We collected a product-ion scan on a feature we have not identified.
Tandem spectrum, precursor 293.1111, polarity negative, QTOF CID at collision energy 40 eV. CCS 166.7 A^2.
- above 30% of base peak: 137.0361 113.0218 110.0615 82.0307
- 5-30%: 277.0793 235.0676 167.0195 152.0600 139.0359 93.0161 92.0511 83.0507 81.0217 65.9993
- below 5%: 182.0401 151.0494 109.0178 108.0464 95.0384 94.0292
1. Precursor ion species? [M-H]-
2. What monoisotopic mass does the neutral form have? 294.1180
3. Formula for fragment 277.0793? C14H11F2N2O2-
4. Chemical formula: C15H16F2N2O2
5. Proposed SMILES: CCc1noc(C)c1C(=O)NC(C)c1ccc(F)c(F)c1
